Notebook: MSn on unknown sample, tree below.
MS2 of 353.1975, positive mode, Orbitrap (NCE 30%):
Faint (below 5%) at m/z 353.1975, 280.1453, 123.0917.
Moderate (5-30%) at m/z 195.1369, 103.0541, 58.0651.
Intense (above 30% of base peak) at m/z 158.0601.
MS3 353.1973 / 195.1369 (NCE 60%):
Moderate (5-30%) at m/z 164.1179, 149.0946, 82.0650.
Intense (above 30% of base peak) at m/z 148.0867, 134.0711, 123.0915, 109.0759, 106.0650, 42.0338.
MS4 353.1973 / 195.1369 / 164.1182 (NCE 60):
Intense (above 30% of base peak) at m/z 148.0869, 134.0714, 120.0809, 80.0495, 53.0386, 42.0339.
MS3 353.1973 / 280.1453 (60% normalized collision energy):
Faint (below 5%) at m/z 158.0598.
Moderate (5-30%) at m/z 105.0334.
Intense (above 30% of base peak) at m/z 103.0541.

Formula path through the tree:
C20H25N4O2+, minus C3H7NO gives C17H18N3O+
Precursor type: [M+H]+
Elemental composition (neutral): C20H24N4O2
Output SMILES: Cc1nn(Cc2ncc(-c3ccccc3)o2)c(C)c1C1COCCN1C
